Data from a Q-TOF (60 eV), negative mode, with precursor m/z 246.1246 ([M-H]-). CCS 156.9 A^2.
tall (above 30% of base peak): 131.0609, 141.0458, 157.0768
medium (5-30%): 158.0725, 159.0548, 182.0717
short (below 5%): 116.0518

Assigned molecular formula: C13H17N3O2
Proposed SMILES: Cc1cccc2c(NC(C)(CO)CO)ncnc12
Proper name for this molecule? 2-methyl-2-[(8-methylquinazolin-4-yl)amino]propane-1,3-diol
